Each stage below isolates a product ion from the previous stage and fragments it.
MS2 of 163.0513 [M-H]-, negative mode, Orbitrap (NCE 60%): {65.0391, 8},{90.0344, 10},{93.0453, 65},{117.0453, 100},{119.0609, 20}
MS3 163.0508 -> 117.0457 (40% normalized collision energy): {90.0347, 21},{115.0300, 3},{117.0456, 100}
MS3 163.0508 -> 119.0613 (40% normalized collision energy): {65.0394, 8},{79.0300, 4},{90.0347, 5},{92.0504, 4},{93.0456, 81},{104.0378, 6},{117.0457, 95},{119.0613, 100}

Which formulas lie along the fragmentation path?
C8H7N2O2- -(CH2O2)-> C7H5N2-
C8H7N2O2- -(CO2)-> C7H7N2-
Formula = C8H8N2O2
Smiles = O=C(O)c1cncnc1C1CC1
Name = 4-cyclopropylpyrimidine-5-carboxylic acid
